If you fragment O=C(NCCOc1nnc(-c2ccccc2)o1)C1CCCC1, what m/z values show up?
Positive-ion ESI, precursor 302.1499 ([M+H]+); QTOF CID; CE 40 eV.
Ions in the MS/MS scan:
strong (>30%): 69.0702 [C5H9+] 105.0340
medium (5-30%): 77.0387 [C6H5+] 97.0647 [C6H9O+] 104.0496 145.0767 [C9H9N2+] 162.1030 [C9H12N3+]
weak (<5%): 140.1076 [C8H14NO+]
Ion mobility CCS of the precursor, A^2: 175.8
